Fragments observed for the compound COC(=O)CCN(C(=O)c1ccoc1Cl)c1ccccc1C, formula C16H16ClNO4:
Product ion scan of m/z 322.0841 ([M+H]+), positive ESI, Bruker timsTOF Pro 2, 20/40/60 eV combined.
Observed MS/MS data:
+++ [over 30%]: 128.974 [C5H2ClO2+]. ++ [5 to 30%]: 72.984 [C3H2Cl+], 86.964, 236.048 [C12H11ClNO2+], 248.048 [C13H11ClNO2+], 290.058 [C15H13ClNO3+]. + [up to 5%]: 100.979 [C4H2ClO+].
